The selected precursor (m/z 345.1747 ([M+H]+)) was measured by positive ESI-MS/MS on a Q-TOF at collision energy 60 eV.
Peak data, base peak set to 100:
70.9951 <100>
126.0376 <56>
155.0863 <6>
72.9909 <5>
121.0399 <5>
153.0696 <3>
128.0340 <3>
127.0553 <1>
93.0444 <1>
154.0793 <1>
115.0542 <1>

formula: C18H24N4OS
rdbe: 9
smiles: O=C(c1ccc(NCc2csc(CC)n2)nc1)N1CCC(C)CC1
name: N-[(2-ethyl-1,3-thiazol-4-yl)methyl]-5-(4-methylpiperidine-1-carbonyl)pyridin-2-amine
